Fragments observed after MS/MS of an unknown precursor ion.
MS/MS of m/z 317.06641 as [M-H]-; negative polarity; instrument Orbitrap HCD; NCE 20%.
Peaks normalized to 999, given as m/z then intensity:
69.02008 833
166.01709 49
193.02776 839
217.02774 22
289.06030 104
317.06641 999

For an [M-H]- ion, the uncharged species has mass 317.06641 + 1.0073 = 318.0737 Da.
formula_candidates=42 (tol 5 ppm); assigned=C12H11ClN8O; error=-2.4 ppm; rdbe=11
Key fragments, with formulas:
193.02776 C8H6ClN4-, loss of C4H4N4O
69.02008 CHN4-, loss of C11H9ClN4O
This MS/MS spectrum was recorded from O=C(CCn1cnnn1)Nc1cc(Cl)ccc1-n1cncn1, which has the formula C12H11ClN8O.
